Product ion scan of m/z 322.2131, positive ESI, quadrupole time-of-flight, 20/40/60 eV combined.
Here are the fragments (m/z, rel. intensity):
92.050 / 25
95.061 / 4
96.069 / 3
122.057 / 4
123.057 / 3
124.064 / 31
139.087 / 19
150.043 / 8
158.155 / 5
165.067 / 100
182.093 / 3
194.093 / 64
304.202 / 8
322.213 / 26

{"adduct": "[M+H]+", "neutral_mass": "321.2052", "precursor_ion": "C17H28N3O3+", "fragments": "194.093 C9H12N3O2+; 165.067 C8H9N2O2+; 124.064 C6H8N2O+", "formula": "C17H27N3O3", "smiles": "COc1ccc(C)nc1NC(=O)NCC1CC(C)(C)OC1(C)C"}
